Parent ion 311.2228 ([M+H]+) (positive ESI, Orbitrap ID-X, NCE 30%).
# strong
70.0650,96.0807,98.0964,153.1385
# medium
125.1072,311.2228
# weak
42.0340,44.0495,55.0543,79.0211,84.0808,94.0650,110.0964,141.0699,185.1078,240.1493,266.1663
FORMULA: C19H26N4
GROUPS: tertiary amine, benzene ring, piperidine, imidazole
SMILES: CN1CCC(N2CC(n3c(C4CC4)nc4ccccc43)C2)CC1
